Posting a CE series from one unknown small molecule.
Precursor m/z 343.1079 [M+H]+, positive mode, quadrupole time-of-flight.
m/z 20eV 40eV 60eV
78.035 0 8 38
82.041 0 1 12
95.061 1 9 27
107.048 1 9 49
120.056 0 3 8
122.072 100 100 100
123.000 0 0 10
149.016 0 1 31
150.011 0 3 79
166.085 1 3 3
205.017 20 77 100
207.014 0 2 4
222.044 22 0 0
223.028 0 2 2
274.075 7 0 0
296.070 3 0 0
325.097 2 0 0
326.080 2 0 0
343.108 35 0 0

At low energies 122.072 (C6H8N3+) dominates the spectrum; 205.017 (C10H6ClN2O+) does so at high energies.
Write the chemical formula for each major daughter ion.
222.044 C10H9ClN3O+; 205.017 C10H6ClN2O+; 122.072 C6H8N3+; 82.041 C3H4N3+; 78.035 C5H4N+
Which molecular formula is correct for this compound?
C16H15ClN6O
Q: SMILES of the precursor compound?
O=C(NC1(c2nnc[nH]2)CCC1)c1cc(-c2ccccc2Cl)[nH]n1
